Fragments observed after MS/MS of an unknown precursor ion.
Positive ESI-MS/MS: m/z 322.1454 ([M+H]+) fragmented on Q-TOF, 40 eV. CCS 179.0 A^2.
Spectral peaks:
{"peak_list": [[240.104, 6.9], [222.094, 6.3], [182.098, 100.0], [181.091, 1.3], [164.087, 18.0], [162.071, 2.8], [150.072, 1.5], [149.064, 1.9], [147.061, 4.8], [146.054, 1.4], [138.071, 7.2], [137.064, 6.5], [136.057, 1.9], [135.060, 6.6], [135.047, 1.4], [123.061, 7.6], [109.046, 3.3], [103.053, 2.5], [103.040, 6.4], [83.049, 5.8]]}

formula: C17H20FNO4
smiles: O1CCN(C(=O)COC(=O)C2CCC2)CC1c1ccc(F)cc1
